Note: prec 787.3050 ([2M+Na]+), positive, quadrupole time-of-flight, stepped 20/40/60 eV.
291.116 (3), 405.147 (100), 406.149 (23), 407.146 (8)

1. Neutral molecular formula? C18H26N2O5S
